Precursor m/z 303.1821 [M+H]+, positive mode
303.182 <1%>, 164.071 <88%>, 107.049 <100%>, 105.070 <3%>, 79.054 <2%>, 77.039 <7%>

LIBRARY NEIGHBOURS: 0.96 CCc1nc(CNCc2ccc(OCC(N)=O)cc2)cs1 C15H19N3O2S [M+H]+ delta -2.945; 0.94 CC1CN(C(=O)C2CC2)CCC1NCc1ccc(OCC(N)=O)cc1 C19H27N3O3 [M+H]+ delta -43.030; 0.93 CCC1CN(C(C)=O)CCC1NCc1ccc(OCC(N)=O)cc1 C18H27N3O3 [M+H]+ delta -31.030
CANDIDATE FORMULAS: C16H22N4O2 (+1.8 ppm), C13H23FN4O3 (-2.0 ppm), C14H27N2O3P (-3.7 ppm), C13H26N4O2S (-9.3 ppm); 16 CHNOPSFCl formulas within 10 ppm
FORMULA: C16H22N4O2
FRAGMENTS: 164.071 C9H10NO2+; 107.049 C7H7O+; 105.070 C8H9+; 77.039 C6H5+
DIAGNOSTIC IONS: 107.049 = hydroxybenzyl; 77.039 = phenyl
SMILES: Cc1cnn(CC(C)NCc2ccc(OCC(N)=O)cc2)c1
NAME: 2-[4-({[1-(4-methyl-1H-pyrazol-1-yl)propan-2-yl]amino}methyl)phenoxy]acetamide
INSTRUMENT: Bruker timsTOF Pro 2
COLLISION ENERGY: 20/40/60 eV combined
CCS: 176.6
